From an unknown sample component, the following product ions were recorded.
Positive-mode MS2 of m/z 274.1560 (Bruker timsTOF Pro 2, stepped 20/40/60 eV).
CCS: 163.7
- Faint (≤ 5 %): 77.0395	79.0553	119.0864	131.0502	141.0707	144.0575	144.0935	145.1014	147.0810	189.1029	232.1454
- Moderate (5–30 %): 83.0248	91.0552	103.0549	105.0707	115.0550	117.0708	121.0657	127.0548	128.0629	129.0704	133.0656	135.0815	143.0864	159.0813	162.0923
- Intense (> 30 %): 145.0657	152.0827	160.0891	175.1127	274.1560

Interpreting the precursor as [M+H]+ gives M = 274.1560 - 1.0073, i.e. 273.1487 Da.
For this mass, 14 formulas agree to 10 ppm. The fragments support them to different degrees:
C12H20FN3O3 -0.5 ppm, 45%
C15H19N3O2 +3.6 ppm, 100%
C12H23ClF3N +5.9 ppm, 31%
C10H20ClN7 +6.8 ppm, 78%
C8H16FN9O +9.3 ppm, 100%
Coverage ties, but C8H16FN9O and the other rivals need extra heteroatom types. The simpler C15H19N3O2 is right (+3.6 ppm; RDBE 8).
Formulas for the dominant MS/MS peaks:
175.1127 C12H15O+, loss of C3H5N3O
152.0827 C7H10N3O+, loss of C8H10O
145.0657 C10H9O+, loss of C5H11N3O
117.0708 C9H9+, loss of C6H11N3O2
105.0707 C8H9+, loss of C7H11N3O2
Thus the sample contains 2-[2-(4-methoxy-3-methylphenyl)pyrrolidin-1-yl]-5-methyl-1,3,4-oxadiazole (C15H19N3O2), drawn as COc1ccc(C2CCCN2c2nnc(C)o2)cc1C.
